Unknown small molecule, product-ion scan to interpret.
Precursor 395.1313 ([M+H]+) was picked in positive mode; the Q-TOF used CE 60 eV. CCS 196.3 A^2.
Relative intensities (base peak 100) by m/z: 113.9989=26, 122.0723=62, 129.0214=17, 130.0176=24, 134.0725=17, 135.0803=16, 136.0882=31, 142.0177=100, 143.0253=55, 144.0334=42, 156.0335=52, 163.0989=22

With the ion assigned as [M+H]+, the free molecule has mass 395.1313 - 1.0073 = 394.1240.
Of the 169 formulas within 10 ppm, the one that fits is C18H23ClN4O2S (+2.5 ppm, RDBE 9).
Consistent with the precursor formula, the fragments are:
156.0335 C6H7ClN3+, loss of C12H17NO2S
144.0334 C5H7ClN3+, loss of C13H17NO2S
142.0177 C5H5ClN3+, loss of C13H19NO2S
130.0176 C4H5ClN3+, loss of C14H19NO2S
113.9989 C4H4NOS+, loss of C14H20ClN3O
Cleaved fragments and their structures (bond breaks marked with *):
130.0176 *N(*)c1ncncc1Cl
Solution: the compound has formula C18H23ClN4O2S and SMILES CC(C)(C)c1ccc(S(=O)(=O)N2CCN(c3ncncc3Cl)CC2)cc1.
